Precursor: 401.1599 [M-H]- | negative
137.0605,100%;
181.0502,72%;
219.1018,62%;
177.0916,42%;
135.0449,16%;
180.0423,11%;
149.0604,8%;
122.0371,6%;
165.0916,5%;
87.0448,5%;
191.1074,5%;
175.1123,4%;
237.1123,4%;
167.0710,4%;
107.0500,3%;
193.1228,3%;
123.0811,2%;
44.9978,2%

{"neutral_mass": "402.1679", "formula": "C22H26O7", "fragments": "219.1018 C13H15O3-, 181.0502 C9H9O4-, 137.0605 C8H9O2-", "instrument": "Orbitrap ID-X", "collision_energy": "NCE 30%"}
